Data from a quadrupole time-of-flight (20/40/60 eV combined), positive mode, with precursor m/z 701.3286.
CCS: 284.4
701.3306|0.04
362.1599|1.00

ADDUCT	[2M+Na]+
FORMULA	C18H21N5O2
